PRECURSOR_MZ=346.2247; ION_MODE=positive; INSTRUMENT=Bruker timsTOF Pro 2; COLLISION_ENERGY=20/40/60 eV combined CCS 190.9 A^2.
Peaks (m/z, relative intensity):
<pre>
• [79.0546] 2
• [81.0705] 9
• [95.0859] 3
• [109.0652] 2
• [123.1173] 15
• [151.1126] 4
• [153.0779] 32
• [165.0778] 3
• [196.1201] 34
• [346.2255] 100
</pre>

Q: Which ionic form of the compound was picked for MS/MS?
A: [M+H]+
Q: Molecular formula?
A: C18H27N5O2
Q: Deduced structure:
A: CC(C)=CC1C(C(=O)N(C)Cc2nnc3n2CCN(C)C3=O)C1(C)C
